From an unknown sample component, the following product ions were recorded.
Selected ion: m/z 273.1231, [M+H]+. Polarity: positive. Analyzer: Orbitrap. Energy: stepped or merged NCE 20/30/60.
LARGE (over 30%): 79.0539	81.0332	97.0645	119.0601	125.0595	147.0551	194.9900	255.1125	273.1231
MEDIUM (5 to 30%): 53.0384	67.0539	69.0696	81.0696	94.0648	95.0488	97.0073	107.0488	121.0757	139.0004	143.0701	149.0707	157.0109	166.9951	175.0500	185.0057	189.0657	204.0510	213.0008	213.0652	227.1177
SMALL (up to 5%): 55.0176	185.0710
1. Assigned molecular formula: C15H16N2O3
2. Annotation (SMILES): O=C1CN(C(=O)C2CC3CCC2O3)c2ccccc2N1
